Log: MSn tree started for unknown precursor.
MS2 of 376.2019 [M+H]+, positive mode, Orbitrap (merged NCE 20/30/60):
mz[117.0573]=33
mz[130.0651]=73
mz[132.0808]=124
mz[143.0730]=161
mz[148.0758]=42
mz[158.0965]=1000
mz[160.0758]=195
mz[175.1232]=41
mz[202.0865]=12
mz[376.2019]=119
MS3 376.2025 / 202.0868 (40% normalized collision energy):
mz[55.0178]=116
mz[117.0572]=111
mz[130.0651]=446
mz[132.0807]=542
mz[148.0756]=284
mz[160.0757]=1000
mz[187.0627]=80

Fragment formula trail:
C23H26N3O2+, minus C11H14N2 gives C12H12NO2+
Proposed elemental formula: C23H25N3O2. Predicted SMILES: COc1cccc2ccn(CCC(=O)NCCc3cn(C)c4ccccc34)c12.
